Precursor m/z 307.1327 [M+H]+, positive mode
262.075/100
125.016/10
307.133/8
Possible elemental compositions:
C11H20FN4O3P (-0.9 ppm), C15H19ClN4O (+2.2 ppm), C10H19FN6O2S (-6.5 ppm); 42 CHNOPSFCl formulas within 10 ppm
Chemical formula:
C15H19ClN4O
Mass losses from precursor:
C2H7N (dimethylamine or ethylamine) to 262.075
Connectivity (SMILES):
CN(C)CCN(Cc1ccc(Cl)cc1)C(=O)c1cc[nH]n1
MS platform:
Bruker timsTOF Pro 2
CE:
20 eV
Collision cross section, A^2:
172.2
